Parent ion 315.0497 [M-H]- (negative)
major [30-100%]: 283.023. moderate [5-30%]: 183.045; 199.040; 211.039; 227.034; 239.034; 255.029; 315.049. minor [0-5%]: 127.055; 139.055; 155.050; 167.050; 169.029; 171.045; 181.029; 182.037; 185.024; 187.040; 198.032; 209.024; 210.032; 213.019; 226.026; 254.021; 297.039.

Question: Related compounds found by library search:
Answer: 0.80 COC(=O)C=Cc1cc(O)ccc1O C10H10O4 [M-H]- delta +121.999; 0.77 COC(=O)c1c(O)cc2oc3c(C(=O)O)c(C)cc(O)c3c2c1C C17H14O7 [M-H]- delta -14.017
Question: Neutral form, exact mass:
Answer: 316.0583
Question: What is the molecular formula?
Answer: C16H12O7
Question: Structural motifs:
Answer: ketone, phenol, methoxy, benzene ring
Question: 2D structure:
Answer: c12c(cc(O)c(COC)c1O)C(=O)c1cc(O)cc(O)c1C2=O
Question: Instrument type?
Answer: Orbitrap ID-X, MSn scans merged into one pseudo-MS2
Question: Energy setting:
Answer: merged NCE 20/30/40/60
